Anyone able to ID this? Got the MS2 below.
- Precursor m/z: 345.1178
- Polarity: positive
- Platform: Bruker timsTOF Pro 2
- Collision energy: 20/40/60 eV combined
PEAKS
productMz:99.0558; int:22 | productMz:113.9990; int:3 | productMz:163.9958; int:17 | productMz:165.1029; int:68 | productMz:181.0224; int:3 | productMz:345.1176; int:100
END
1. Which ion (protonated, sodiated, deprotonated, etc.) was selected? [M+H]+
2. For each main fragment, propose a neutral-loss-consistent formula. 181.0224 C5H4F3N2O2+; 163.9958 C5HF3NO2+; 99.0558 C4H7N2O+
3. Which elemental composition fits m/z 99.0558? C4H7N2O+
4. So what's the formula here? C14H15F3N4O3
5. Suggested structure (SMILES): n1nc(C)oc1CC1CCC(NC(=O)c2ncoc2C(F)(F)F)C1
